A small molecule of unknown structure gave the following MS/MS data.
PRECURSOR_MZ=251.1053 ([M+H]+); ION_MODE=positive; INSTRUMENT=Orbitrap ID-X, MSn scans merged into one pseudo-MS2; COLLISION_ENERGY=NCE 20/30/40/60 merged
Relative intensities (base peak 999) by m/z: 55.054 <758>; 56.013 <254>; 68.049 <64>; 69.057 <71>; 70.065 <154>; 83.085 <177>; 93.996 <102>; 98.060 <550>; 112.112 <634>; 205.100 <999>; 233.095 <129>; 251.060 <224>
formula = C9H18N2O4S
groups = carboxylic acid, sulfonamide, pyrrolidine
smiles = CNS(=O)(=O)N1CCC(C(=O)O)(C(C)C)C1
